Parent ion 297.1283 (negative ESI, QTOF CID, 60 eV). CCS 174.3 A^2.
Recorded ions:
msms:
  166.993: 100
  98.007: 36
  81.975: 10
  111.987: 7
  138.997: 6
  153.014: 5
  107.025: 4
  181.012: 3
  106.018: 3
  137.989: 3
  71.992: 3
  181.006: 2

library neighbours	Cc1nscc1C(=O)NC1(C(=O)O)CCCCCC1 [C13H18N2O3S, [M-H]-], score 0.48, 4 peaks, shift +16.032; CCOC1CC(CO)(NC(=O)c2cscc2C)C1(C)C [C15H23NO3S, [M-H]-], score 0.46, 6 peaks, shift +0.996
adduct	[M-H]-
candidate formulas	C14H22N2O3S (+1.6 ppm), C14H20ClFN4 (-1.6 ppm), C13H24ClFO4 (+2.9 ppm); 32 CHNOPSFCl formulas within 10 ppm
formula	C14H22N2O3S
fragments	166.993 C6H3N2O2S-, 98.007 C4H4NS-, 81.975 C3NS-
groups	amide, alcohol
smiles	O(CC)C1CC(O)(CNC(=O)c2csnc2C)C1(C)C
